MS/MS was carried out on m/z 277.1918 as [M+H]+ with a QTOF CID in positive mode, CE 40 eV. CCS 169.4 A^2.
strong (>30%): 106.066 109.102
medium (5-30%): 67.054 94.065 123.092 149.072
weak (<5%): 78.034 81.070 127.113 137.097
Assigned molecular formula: C16H24N2O2. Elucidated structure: CC1(C)CCCC(O)(C(=O)NCCc2ccccn2)C1.
